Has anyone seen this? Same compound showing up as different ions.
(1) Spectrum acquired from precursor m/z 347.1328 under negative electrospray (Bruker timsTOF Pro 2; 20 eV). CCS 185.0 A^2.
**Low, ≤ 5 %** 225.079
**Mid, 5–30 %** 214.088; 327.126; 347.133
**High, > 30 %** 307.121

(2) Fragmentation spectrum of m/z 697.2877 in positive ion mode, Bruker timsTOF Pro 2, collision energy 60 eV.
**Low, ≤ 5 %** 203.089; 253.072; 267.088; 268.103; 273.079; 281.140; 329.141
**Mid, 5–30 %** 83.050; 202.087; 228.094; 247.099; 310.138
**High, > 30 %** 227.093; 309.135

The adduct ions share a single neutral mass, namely 348.1401 from 347.1328 as [M-H]-; 348.1402 from 697.2877 as [2M+H]+.
What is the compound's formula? C17H18F2N4O2. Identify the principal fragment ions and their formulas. from the [2M+H]+ precursor, 309.135 C17H17N4O2+; 247.099 C12H12FN4O+; 227.093 C12H11N4O+; 202.087 C12H12NO2+; 83.050 C5H7O+. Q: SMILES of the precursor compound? Cc1[nH]nc(C(F)F)c1NC(=O)c1cccc(NC(=O)C2CC2C)c1.
